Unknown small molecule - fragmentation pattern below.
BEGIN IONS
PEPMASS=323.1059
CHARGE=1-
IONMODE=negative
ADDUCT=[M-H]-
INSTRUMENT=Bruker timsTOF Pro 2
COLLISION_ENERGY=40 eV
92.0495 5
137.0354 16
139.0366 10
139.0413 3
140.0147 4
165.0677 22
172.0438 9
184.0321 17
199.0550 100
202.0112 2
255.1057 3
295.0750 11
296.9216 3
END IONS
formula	C15H20N2O4S
smiles	COC(=O)c1nc(NC(=O)C2C3CCCOC32)sc1C(C)C
